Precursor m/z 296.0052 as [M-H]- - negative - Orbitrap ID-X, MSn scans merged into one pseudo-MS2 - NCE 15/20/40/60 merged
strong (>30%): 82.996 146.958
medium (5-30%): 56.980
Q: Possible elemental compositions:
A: C13H10ClFNO2P (+1.0 ppm), C13H4FN5OS (+1.4 ppm), C12H11NO4S2 (-1.6 ppm), C6H10F3NO7S (-1.8 ppm); 23 CHNOPSFCl formulas within 5 ppm
Q: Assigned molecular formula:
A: C12H11NO4S2
Q: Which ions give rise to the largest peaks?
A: 146.958 C4H3O2S2-, 82.996 C4H3S-
Q: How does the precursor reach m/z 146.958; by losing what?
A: C8H7NO2
Q: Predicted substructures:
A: carboxylic acid, sulfonamide, benzene ring, thiophene
Q: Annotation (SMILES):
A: O=C(O)C(NS(=O)(=O)c1cccs1)c1ccccc1
Q: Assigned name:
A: phenyl[(thien-2-ylsulfonyl)amino]acetic acid
